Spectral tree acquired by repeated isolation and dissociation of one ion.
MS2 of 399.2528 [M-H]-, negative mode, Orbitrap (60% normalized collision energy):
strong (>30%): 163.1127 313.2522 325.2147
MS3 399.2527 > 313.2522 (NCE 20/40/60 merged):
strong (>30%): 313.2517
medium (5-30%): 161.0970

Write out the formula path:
C25H35O4- -(C3H2O3)-> C22H33O-
Chemical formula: C25H36O4
2D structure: CC(C(=O)O)C1CCC2(C)C3C(=O)C=C4C(CCC(=O)C4(C)C)C3(C)CCC12C
From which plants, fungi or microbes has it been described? Momordica charantia
